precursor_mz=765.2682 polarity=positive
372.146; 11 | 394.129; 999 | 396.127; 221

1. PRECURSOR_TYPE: [2M+Na]+
2. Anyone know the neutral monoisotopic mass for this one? 371.1401
3. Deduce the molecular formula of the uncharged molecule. C20H22ClN3O2
4. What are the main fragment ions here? 394.129 C20H22ClN3NaO2+
5. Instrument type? Bruker timsTOF Pro 2
6. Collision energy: 60 eV
7. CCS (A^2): 258.3
